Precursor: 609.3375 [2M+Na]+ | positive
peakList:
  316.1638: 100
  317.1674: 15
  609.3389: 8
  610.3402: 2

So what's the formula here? C15H23N3O3
Which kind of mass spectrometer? Bruker timsTOF Pro 2
Collision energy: 20 eV
CCS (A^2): 246.8
